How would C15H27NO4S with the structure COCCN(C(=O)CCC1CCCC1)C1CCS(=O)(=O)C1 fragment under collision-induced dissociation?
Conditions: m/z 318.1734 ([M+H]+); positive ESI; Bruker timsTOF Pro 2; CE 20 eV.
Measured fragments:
**high** 107.0860 194.0852 286.1473
**mid** 79.0546 125.0965
**low** 81.0698 97.1015 145.1017 162.0588 318.1742
CCS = 178.5
